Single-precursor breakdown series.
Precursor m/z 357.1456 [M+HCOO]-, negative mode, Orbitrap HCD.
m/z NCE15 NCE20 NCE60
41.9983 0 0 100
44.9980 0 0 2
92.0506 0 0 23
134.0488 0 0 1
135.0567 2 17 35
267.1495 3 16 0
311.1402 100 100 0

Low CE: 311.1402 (C18H19N2O3-) most intense. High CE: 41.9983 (CNO-) most intense.
Identify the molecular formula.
C18H20N2O3
Any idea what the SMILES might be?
Cc1ncc(C(=O)O)cc1C(=O)NCc1ccc(C(C)C)cc1
